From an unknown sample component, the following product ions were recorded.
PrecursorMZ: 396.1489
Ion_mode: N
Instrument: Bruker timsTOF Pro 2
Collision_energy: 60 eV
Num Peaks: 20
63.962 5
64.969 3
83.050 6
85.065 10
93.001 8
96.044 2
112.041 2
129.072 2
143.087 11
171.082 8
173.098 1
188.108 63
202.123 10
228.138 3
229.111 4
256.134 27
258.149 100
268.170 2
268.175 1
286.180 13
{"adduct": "[M+HCOO]-", "formula": "C18H25NO4S", "smiles": "CC1(C(=O)NCC2(O)CCS(=O)(=O)CC2)CCc2ccccc2C1"}
